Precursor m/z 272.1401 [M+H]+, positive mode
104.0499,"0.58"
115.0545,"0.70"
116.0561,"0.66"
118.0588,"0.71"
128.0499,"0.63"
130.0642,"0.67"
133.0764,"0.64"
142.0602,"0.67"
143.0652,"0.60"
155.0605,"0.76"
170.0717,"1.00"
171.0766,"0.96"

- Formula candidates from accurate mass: C10H20F3N3S (-0.7 ppm), C12H18FN3O3 (-1.5 ppm), C7H19ClFN7O (+1.7 ppm), C15H17N3O2 (+2.8 ppm); 18 CHNOPSFCl formulas within 10 ppm
- Based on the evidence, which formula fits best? C15H17N3O2
- Peak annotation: 170.0717 C10H8N3+, 155.0605 C10H7N2+, 133.0764 C8H9N2+
- What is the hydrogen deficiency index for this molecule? 9
- Which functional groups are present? benzene ring; pyrazole
- Connectivity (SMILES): Cn1[nH]c(C2CCC2)c(-c2ccc3c(c2)OCO3)c1=N
- Which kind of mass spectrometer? Bruker timsTOF Pro 2
- Which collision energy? 60 eV
- Collision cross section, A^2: 165.6
